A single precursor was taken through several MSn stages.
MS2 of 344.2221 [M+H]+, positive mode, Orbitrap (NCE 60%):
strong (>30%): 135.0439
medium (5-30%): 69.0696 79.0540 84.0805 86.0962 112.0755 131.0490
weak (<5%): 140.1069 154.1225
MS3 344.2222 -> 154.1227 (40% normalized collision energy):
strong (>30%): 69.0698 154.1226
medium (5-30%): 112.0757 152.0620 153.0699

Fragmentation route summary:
C21H30NO3+ -(C12H14O2)-> C9H16NO+
{"formula": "C21H29NO3", "np_class": "Alkaloids > Lysine alkaloids > Piperidine alkaloids", "name": "Piperoleine B", "smiles": "O=C(CCCCCCC=Cc1ccc2c(c1)OCO2)N1CCCCC1"}
